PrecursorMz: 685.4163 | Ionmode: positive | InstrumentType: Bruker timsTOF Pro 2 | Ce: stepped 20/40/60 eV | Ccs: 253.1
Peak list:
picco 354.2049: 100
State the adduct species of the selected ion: [2M+Na]+
Identify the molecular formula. C20H29NO3
Note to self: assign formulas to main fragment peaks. 354.2049 C20H29NNaO3+
